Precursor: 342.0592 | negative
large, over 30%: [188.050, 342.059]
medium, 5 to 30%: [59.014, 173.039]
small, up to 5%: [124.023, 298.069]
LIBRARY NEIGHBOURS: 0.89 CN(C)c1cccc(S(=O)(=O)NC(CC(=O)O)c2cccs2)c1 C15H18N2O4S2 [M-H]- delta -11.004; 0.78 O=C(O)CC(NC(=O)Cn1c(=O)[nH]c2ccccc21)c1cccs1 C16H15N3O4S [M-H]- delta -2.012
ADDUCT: [M-H]-
NEUTRAL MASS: 343.0660
FORMULA: C13H17N3O4S2
PRECURSOR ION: C13H16N3O4S2-
FRAGMENTS: 188.050 C6H10N3O2S-; 173.039 C6H9N2O2S-; 59.014 C2H3O2-
SMILES: CCn1cc(S(=O)(=O)NC(CC(=O)O)c2ccsc2)nc1C
INSTRUMENT: Orbitrap ID-X
COLLISION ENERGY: 20% (normalized)
